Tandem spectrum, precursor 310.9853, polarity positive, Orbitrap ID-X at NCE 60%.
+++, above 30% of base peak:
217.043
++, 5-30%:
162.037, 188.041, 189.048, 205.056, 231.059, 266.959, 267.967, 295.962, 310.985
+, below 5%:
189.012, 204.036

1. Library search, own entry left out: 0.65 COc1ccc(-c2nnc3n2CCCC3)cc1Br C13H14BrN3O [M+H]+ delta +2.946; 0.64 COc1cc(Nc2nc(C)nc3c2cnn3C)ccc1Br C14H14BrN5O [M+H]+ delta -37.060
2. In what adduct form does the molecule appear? [M+H]+
3. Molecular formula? C12H11BrN2OS
4. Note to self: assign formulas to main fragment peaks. 295.962 C11H9BrN2OS+; 267.967 C10H9BrN2S+; 266.959 C10H8BrN2S+; 231.059 C12H11N2OS+; 217.043 C11H9N2OS+; 204.036 C10H8N2OS+; 189.048 C10H9N2S+; 188.041 C10H8N2S+
5. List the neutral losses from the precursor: CH3 (a methyl radical) to 295.962; BrH (hydrogen bromide) to 231.059
6. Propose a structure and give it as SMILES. COc1ccc(C2=CSC3=NCCN23)cc1Br
